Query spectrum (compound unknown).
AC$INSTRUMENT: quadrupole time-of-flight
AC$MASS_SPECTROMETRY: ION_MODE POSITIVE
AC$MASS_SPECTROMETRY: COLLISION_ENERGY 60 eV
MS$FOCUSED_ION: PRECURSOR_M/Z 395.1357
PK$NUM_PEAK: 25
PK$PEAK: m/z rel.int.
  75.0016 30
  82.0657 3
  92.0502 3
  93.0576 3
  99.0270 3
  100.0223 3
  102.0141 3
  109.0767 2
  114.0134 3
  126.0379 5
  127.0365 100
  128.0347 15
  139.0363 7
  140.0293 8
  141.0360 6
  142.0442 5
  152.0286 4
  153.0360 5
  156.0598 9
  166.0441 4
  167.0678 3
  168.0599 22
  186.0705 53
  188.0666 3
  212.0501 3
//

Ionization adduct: [M+H]+. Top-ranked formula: C18H20F2N4O2S. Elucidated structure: O=C(Nc1nnc(C2CCOCC2)s1)NC1(c2c(F)cccc2F)CCC1.
